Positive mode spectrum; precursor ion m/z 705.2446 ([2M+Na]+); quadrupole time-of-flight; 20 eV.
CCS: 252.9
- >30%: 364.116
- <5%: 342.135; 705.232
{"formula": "C19H19NO5", "precursor_ion": "C38H38N2NaO10+", "fragments": "364.116 C19H19NNaO5+"}
